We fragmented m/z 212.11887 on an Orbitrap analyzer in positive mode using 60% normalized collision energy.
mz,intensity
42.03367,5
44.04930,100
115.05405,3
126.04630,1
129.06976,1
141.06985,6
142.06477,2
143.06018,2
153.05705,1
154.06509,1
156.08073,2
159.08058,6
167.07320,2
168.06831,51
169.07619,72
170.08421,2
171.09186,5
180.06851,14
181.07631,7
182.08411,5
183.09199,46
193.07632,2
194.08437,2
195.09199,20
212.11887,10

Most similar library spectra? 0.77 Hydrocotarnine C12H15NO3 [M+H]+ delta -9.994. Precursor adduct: [M+H]+. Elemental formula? C13H13N3. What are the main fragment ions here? 195.09199 C13H11N2+; 183.09199 C12H11N2+; 181.07631 C12H9N2+; 180.06851 C12H8N2+; 169.07619 C11H9N2+; 168.06831 C11H8N2+; 44.04930 C2H6N+; 42.03367 C2H4N+. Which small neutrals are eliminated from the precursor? H3N (ammonia) to 195.09199. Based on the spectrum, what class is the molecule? Benzazepines. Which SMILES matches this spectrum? n1ccnc2cc3c(cc12)C1CNCC3C1. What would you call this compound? Varenicline.
